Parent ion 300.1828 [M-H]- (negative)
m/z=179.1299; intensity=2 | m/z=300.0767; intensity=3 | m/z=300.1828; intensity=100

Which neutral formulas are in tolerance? C16H23N5O (-0.6 ppm), C16H31NS2 (+0.9 ppm), C11H23F4N5 (+3.7 ppm), C15H27NO5 (+3.8 ppm), C13H24FN5O2 (-4.4 ppm); 6 CHNOPSFCl formulas within 5 ppm
What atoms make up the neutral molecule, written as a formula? C16H23N5O
Index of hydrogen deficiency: 8
What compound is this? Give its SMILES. CC(C(=O)Nc1n[nH]c(CCC2CCCC2)n1)n1cccc1
Which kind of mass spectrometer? Orbitrap ID-X
Energy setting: NCE 20%
